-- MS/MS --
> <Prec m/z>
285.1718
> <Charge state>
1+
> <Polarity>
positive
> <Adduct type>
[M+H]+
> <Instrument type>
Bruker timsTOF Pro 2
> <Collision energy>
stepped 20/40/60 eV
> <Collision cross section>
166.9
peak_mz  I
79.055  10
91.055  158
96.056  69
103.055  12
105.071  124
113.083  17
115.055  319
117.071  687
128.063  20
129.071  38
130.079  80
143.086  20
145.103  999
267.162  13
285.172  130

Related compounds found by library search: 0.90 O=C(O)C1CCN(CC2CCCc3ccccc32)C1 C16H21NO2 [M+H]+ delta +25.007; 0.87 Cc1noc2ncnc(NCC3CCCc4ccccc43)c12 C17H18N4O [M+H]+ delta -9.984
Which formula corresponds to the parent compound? C16H20N4O
Can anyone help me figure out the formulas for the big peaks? 145.103 C11H13+, 117.071 C9H9+, 115.055 C9H7+
Can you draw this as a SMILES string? C1CC(C(=O)NC(C)c2nc[nH]n2)(c2ccccc2C)C1
Identity: 1-(2-methylphenyl)-N-[1-(1H-1,2,4-triazol-3-yl)ethyl]cyclobutane-1-carboxamide
